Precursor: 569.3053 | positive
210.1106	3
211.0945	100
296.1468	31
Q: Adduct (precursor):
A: [2M+Na]+
Q: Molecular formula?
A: C13H23NO5
Q: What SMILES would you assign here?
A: CC(OCC1CCCCO1)C(=O)NC(C)(C)C(=O)O
Q: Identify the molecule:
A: 2-methyl-2-{2-[(oxan-2-yl)methoxy]propanamido}propanoic acid
Q: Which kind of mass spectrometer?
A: Bruker timsTOF Pro 2
Q: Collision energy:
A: 60 eV
Q: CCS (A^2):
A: 223.5
